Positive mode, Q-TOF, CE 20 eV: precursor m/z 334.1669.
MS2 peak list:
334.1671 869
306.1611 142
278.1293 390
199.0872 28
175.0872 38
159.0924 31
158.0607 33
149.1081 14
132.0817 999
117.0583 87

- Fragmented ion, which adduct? [M+H]+
- Suggest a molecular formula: C19H19N5O
- 2D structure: Cc1cccc(-n2cc(C(=O)NCC3(c4ccccn4)CC3)nn2)c1
- Proposed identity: 1-(3-methylphenyl)-N-{[1-(pyridin-2-yl)cyclopropyl]methyl}-1H-1,2,3-triazole-4-carboxamide
